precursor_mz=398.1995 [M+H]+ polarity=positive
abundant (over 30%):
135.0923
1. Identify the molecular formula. C21H24FN5O2
2. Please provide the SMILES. CN(C(=O)CCCc1nc(-c2ccc(F)cc2)no1)C1CCCc2c1cnn2C
3. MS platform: Bruker timsTOF Pro 2
4. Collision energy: 40 eV
5. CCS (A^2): 271.8
